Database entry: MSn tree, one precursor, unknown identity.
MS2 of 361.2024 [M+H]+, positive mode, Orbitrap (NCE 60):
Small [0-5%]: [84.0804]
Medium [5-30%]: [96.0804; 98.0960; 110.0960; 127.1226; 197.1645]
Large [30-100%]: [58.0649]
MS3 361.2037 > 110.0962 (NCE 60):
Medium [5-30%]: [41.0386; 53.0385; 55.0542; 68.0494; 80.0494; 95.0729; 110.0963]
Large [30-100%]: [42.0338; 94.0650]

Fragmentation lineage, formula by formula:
C19H26FN4O2+ -(C12H14FN3O2)-> C7H12N+
- State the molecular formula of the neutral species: C19H25FN4O2
- Translate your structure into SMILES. CC(C)C(=O)NCC1CCCN(Cc2nc(-c3ccc(F)cc3)no2)C1
